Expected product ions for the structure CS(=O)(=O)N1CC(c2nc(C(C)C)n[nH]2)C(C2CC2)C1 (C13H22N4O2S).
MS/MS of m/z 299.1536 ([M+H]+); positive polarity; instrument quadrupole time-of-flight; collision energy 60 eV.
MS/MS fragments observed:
large, >30%: 122.0721	138.1033	150.1033	162.1028	175.0996	176.1148	178.1347	191.1299
medium, 5-30%: 80.0500	112.0874	125.0957	134.0722	135.0800	161.0880	164.1192
